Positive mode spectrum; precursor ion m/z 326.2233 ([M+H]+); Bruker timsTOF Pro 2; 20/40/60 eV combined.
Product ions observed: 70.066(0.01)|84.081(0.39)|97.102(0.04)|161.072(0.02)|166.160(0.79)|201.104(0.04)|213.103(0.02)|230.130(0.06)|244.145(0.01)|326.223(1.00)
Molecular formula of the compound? C20H27N3O
Annotation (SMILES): Cn1c(CN(CC2CCCCC2)C2CC2)nc2ccccc2c1=O
